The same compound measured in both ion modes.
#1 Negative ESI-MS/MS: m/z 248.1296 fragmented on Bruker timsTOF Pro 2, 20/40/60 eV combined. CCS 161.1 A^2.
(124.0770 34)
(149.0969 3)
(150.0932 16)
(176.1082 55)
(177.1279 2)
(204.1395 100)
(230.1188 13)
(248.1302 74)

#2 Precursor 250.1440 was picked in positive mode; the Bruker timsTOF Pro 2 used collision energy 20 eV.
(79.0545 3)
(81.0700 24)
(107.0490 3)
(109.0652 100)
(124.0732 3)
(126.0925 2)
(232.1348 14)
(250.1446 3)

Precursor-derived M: 249.1369 from 248.1296 as [M-H]-; 249.1367 from 250.1440 as [M+H]+.
- Identify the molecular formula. C14H19NO3
- Interpreted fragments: from the [M+H]+ precursor, 232.1348 C14H18NO2+; 109.0652 C7H9O+; 81.0700 C6H9+; 79.0545 C6H7+
- Which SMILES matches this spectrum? C1(C2CC2NC(=O)C23CCCC2C3)CC1C(=O)O
